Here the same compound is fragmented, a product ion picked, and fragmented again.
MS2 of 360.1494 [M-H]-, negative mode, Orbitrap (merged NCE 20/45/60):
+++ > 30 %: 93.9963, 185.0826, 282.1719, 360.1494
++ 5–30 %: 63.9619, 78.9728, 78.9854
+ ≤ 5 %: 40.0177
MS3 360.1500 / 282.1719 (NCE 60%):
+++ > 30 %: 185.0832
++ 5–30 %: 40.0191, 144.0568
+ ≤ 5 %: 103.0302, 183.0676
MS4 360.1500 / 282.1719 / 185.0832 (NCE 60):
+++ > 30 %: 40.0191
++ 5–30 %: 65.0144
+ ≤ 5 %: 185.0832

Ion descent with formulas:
C17H22N5O2S-, minus CH2O2S gives C16H20N5-, minus C6H11N gives C10H9N4-
- Provide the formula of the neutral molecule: C17H23N5O2S
- Tentative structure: Cc1nc(NC2CCCC2CNS(C)(=O)=O)cc(-c2ccccn2)n1
